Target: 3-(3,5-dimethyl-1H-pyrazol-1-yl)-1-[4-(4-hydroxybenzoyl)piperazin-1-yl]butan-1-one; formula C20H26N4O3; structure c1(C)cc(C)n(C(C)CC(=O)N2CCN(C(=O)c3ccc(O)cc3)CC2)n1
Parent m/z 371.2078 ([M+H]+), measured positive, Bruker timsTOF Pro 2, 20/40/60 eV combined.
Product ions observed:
- s, > 30 %: 97.0768 [C5H9N2+] / 121.0294 [C7H5O2+] / 165.1032 [C9H13N2O+] / 371.2083 [C20H27N4O3+]
- m, 5–30 %: 93.0342 [C6H5O+] / 123.0925 [C7H11N2+] / 155.1186 [C8H15N2O+] / 275.1401 [C15H19N2O3+]
- w, ≤ 5 %: 87.0924 [C4H11N2+]
